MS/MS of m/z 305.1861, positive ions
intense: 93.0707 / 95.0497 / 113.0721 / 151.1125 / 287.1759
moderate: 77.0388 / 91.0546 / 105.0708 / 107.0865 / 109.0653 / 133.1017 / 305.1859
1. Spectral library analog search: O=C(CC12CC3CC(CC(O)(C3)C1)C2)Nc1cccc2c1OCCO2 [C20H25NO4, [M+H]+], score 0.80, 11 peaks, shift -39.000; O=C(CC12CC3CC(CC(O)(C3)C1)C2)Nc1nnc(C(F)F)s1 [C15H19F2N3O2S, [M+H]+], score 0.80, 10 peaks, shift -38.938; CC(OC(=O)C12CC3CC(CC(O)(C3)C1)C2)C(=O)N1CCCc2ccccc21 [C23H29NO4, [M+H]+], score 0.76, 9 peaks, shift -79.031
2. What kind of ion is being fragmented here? [M+H]+
3. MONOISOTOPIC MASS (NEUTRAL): 304.1787
4. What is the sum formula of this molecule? C17H24N2O3
5. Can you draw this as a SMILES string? Cc1noc(C)c1NC(=O)CC12CC3CC(CC(O)(C3)C1)C2
6. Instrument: Bruker timsTOF Pro 2
7. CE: 20/40/60 eV combined
8. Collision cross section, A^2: 176.9
